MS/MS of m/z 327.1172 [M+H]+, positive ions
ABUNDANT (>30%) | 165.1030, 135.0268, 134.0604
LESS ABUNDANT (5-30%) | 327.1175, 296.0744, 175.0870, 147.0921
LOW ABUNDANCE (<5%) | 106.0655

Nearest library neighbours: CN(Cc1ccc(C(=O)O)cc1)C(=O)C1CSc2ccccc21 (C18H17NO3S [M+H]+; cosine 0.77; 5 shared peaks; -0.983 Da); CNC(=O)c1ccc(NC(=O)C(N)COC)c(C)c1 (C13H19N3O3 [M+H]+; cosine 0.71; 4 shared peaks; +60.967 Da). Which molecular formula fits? C18H18N2O2S. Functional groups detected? amide; thioether; benzene ring. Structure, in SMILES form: CNC(=O)Cc1ccccc1NC(=O)C1CSc2ccccc21. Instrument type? Bruker timsTOF Pro 2. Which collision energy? 20 eV. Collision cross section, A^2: 175.6.
